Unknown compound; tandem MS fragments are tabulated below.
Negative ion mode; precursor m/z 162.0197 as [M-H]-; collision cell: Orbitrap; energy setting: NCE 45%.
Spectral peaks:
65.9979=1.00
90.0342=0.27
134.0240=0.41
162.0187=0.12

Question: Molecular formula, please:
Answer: C8H5NO3
Question: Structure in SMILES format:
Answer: O=C1Nc2cc(O)ccc2C1=O
Question: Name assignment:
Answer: 6-hydroxy-2,3-dihydro-1H-indole-2,3-dione
